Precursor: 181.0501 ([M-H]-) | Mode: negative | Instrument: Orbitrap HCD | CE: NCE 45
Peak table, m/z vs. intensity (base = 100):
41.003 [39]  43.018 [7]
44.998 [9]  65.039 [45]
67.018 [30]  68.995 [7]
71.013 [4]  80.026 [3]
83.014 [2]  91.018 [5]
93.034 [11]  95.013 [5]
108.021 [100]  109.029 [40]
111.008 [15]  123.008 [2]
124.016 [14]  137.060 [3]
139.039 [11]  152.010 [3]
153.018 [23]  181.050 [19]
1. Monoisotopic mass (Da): 182.0579
2. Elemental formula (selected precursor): C9H9O4-
3. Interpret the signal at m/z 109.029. C6H5O2-
4. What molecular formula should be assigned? C9H10O4
5. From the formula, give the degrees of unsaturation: 5
6. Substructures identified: ester, phenol, benzene ring
7. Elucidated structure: CCOC(=O)c1cc(O)cc(O)c1
8. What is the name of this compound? Ethyl 3,5-dihydroxybenzoate
